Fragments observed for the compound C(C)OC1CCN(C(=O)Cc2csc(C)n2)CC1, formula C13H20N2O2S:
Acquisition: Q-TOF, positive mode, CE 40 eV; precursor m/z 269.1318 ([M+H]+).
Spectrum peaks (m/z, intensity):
Dominant (>30%): 112.022,84.081 | Intermediate (5-30%): 140.017,70.995 | Minor (<5%): 130.123
Collision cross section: 163.7
